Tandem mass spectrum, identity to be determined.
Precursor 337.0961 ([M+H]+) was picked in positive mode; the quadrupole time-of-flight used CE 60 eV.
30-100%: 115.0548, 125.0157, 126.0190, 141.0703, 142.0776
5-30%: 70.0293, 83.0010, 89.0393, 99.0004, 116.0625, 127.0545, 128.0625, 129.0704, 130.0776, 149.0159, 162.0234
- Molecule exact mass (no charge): 336.0877
- m/z 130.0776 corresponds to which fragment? C10H10+
- Which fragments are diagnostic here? 125.0157 = chlorobenzyl
- Neutral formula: C16H17ClN2O4
- Deduced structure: COc1cc(C(=O)N2CC(CO)C(c3ccc(Cl)cc3)C2)on1
- Assigned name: [(3S,4R)-4-(4-chlorophenyl)-1-(3-methoxy-1,2-oxazole-5-carbonyl)pyrrolidin-3-yl]methanol
